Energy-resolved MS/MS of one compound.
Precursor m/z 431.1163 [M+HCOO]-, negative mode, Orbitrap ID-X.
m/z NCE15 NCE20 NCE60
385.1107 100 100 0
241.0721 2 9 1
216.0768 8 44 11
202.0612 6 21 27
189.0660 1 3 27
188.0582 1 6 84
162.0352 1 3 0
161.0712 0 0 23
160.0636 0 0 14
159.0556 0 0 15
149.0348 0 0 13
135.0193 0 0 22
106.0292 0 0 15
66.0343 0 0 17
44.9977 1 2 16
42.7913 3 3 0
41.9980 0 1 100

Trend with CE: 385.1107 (C19H15F2N4O3-) dominant early, 41.9980 (CNO-) dominant late.
- Formula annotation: C19H16F2N4O3
- SMILES: O=C(Cn1cc(-c2nc(C3CC3)no2)ccc1=O)NCc1ccc(F)cc1F
